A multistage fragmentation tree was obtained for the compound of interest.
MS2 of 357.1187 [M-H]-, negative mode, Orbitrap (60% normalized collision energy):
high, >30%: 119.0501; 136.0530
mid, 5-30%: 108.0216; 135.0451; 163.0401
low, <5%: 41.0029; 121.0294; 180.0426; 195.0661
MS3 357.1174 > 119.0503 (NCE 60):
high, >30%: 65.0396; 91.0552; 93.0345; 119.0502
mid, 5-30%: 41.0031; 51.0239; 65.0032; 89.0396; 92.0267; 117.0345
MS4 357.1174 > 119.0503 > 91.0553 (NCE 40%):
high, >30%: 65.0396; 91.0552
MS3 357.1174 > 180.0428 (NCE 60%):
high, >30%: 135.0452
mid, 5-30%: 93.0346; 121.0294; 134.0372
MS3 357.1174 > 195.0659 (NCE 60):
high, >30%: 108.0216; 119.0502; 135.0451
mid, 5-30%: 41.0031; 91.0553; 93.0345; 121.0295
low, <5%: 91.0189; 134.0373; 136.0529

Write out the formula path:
C16H21O9- -(C8H14O8)-> C8H7O- -(CO)-> C7H7-
C16H21O9- -(C7H13O5)-> C9H8O4-
C16H21O9- -(C6H10O5)-> C10H11O4-
FORMULA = C16H22O9
SMILES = COc1c(CCC(=O)O)cccc1OC1OC(CO)C(O)C(O)C1O
